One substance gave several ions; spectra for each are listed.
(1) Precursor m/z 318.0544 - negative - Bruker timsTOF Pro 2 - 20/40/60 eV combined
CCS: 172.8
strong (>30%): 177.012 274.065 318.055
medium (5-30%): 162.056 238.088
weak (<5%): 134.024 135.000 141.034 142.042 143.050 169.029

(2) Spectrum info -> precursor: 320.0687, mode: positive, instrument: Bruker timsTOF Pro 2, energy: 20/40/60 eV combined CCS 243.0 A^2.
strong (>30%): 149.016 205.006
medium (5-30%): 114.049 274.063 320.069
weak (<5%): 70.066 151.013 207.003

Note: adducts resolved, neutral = 319.0617 from 318.0544 as [M-H]-; 319.0614 from 320.0687 as [M+H]+.
- Which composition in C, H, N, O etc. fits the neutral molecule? C16H14ClNO4
- Fragmentation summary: from the [M+H]+ precursor, 274.063 C15H13ClNO2+, 205.006 C11H6ClO2+, 149.016 C9H6Cl+
- Any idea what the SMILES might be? O=C(O)C1CCCN1C(=O)c1ccc(-c2ccccc2Cl)o1
